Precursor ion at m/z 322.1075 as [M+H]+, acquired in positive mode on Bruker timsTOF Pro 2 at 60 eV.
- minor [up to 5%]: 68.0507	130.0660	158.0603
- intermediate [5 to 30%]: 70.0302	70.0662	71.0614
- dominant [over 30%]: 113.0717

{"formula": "C14H16ClN5O2", "groups": "methoxy, urea, benzene ring, aryl chloride", "smiles": "COc1ccc(-c2cn(CCN3CCNC3=O)nn2)c(Cl)c1"}
